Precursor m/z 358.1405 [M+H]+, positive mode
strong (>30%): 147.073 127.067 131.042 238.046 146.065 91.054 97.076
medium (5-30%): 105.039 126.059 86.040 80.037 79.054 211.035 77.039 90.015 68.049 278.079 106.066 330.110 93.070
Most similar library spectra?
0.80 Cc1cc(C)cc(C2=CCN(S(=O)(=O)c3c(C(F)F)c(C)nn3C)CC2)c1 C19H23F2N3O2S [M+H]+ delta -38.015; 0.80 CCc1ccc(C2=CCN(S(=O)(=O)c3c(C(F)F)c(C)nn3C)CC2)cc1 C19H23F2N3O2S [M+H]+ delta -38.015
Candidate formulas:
C16H21F2N3O2S (+2.7 ppm), C13H19F4N3O4 (+5.8 ppm), C18H22ClF2NO2 (+7.0 ppm), C15H23N3O5S (-7.3 ppm), C21H21F2NS (-8.6 ppm); 72 CHNOPSFCl formulas within 10 ppm
Top-ranked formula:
C16H21F2N3O2S
Assign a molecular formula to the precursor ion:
C16H22F2N3O2S+
Anyone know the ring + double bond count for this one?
7
Structure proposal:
Cc1nn(C)c(S(=O)(=O)N2CC3C4C=CC(CC4)C3C2)c1C(F)F
MS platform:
Bruker timsTOF Pro 2
Energy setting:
60 eV
Collision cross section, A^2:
176.8
